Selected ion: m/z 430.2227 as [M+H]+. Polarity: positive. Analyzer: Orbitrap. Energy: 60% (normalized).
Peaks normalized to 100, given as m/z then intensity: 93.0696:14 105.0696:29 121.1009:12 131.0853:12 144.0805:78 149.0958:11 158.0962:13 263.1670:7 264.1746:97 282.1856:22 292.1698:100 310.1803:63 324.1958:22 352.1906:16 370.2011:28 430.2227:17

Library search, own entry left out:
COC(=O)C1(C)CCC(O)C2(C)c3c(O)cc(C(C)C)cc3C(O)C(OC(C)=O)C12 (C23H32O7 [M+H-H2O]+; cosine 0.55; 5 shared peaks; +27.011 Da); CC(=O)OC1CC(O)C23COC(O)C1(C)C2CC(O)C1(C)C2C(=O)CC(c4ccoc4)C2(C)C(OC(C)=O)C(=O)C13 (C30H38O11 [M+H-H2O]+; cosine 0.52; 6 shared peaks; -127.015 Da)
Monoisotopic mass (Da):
429.2151
Formula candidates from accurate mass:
C24H31NO6 (+0.7 ppm), C17H37ClN3O5P (-1.2 ppm), C17H34ClF2N5OS (+3.2 ppm), C18H40NO4PS2 (+4.2 ppm); 46 CHNOPSFCl formulas within 5 ppm
Give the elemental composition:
C24H31NO6
Fragment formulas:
370.2011 C22H28NO4+, 352.1906 C22H26NO3+, 324.1958 C21H26NO2+, 310.1803 C20H24NO2+, 292.1698 C20H22NO+, 282.1856 C19H24NO+, 264.1746 C19H22N+, 93.0696 C7H9+
Substructure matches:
ester; alcohol; tertiary amine; piperidine; pyrrolidine
Assigned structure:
C=C1CC23CC4C5C6(C)CC(OC(C)=O)CC57C2C(O)C1C(OC(C)=O)C3(O)C7N4C6
What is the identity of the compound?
Guan-fu base A
